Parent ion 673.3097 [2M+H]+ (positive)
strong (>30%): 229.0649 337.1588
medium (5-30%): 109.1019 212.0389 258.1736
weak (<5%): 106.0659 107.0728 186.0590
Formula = C17H24N2O3S
Fragments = 212.0389 C9H10NO3S+; 109.1019 C8H13+
Smiles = Cc1ccc(C(=O)NCC2CC3CCC2C3)cc1NS(C)(=O)=O
Instrument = Bruker timsTOF Pro 2
Collision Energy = 60 eV
Ccs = 256.5
